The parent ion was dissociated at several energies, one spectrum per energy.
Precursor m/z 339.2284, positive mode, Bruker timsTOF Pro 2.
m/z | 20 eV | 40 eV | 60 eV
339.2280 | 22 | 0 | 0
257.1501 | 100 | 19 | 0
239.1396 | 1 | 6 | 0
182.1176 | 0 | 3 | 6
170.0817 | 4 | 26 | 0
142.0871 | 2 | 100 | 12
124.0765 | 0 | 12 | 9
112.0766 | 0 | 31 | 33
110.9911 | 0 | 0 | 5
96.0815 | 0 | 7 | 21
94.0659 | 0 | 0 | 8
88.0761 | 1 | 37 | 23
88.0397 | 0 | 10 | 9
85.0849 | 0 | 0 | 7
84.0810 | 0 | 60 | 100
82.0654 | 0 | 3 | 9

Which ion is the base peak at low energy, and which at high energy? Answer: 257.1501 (C12H21N2O4+) and 84.0810 (C5H10N+), respectively.
1. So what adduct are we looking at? [M+H]+
2. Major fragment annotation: 257.1501 C12H21N2O4+; 170.0817 C8H12NO3+; 142.0871 C7H12NO2+; 124.0765 C7H10NO+; 112.0766 C6H10NO+; 96.0815 C6H10N+; 88.0761 C4H10NO+; 84.0810 C5H10N+
3. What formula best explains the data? C18H30N2O4
4. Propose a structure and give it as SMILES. O=C(COC1CCCCC1)N1CCC(C(=O)N2CCOCC2)CC1
